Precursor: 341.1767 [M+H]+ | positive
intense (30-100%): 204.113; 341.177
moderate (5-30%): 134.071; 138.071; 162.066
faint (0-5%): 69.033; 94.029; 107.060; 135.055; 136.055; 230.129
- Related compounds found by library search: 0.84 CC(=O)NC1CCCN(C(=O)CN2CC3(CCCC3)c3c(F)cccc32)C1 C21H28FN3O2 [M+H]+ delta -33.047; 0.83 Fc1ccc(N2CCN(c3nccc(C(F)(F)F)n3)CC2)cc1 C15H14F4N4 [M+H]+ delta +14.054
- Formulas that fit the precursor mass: C19H29FS2 (-0.1 ppm), C19H21FN4O (-1.5 ppm), C14H30ClN2O3P (+3.4 ppm); 23 CHNOPSFCl formulas within 5 ppm
- Candidate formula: C19H21FN4O
- Precursor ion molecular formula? C19H22FN4O+
- Can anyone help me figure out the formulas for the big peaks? 230.129 C13H16N3O+, 204.113 C11H14N3O+, 162.066 C8H8N3O+, 138.071 C8H9FN+, 134.071 C7H8N3+
- Which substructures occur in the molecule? ketone; aniline nitrogen; benzene ring; piperazine; pyrimidine; aryl fluoride
- What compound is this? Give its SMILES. CC1CC(=O)c2cnc(N3CCN(c4ccc(F)cc4)CC3)nc2C1
- Instrument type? Orbitrap ID-X, MSn scans merged into one pseudo-MS2
- Energy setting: NCE 20/30/40/60 merged
